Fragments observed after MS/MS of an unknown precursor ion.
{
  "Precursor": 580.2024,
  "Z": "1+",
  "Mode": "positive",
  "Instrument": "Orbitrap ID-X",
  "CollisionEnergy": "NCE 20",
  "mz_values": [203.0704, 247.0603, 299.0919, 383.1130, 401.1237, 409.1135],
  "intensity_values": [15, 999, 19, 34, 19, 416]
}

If [M+NH4]+ is correct, the neutral compound is 580.2024 - 18.0338 = 562.1686 Da.
5 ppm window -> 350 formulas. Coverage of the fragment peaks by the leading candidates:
C27H30O13 -0.1 ppm, 100%
C25H23F5N8S -0.1 ppm, 100%
C23H26F4N4O8 -0.2 ppm, 100%
C21H23FN10O8 +0.2 ppm, 100%
Coverage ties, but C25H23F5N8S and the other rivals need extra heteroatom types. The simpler C27H30O13 is right (-0.1 ppm; RDBE 13).
Fragment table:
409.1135 C19H21O10+, loss of C8H13NO3
383.1130 C21H19O7+, loss of C6H15NO6
247.0603 C13H11O5+, loss of C14H23NO8
The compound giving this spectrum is alpha-peltatin-beta-D-glucoside, C27H30O13, SMILES COc1cc(C2c3cc4c(c(OC5OC(CO)C(O)C(O)C5O)c3CC3COC(=O)C32)OCO4)cc(OC)c1O.
Compound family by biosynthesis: Shikimates and Phenylpropanoids / Lignans
Reported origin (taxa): Podophyllum peltatum
